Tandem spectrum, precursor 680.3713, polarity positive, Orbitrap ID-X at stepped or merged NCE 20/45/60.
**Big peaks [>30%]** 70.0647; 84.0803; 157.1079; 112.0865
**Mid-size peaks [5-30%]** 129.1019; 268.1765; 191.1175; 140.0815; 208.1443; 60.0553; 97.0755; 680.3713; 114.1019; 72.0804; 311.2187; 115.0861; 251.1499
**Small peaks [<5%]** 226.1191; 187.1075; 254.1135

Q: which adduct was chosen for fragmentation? [M+H]+. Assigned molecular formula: C30H49N9O9. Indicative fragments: 72.0804 = valine immonium. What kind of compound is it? Organic acids and derivatives > Carboxylic acids and derivatives > Amino acids, peptides, and analogues. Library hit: Thymopentin. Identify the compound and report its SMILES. NCCCCC(NC(=O)C(N)CCCN=C(N)N)C(=O)NC(CC(=O)O)C(=O)NC(C(=O)NC(Cc1ccc(O)cc1)C(=O)O)C(C)C.
